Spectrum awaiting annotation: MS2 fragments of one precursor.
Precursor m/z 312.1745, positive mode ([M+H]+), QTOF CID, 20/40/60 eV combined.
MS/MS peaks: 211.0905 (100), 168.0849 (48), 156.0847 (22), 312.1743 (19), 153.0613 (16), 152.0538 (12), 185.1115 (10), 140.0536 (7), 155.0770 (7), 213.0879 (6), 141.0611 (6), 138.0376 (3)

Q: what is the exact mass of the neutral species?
311.1667
Looking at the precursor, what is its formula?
C15H26N3O2S+
Fragment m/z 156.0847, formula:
C8H14NS+
What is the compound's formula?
C15H25N3O2S
Which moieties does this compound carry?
urea, thiazole
Elucidated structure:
CC(C)(C)c1csc(CCNC(=O)NC2CCOCC2)n1
